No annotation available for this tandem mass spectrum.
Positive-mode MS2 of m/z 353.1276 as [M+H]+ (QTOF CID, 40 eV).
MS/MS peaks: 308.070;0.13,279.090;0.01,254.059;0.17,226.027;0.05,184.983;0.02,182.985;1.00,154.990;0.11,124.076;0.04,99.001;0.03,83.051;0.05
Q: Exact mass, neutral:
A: 352.1190
Q: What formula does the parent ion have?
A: C17H22ClN2O4+
Q: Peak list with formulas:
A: 308.070 C15H15ClNO4+, 254.059 C12H13ClNO3+, 182.985 C8H4ClO3+
Q: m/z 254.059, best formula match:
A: C12H13ClNO3+
Q: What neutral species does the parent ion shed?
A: C2H7N (dimethylamine or ethylamine) to 308.070
Q: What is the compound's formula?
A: C17H21ClN2O4
Q: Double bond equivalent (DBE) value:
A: 8
Q: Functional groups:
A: amide; tertiary amine; benzene ring; piperazine; aryl chloride
Q: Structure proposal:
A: CCN1CCN(C(=O)c2cc(Cl)c3c(c2)OCO3)CC12CCOC2
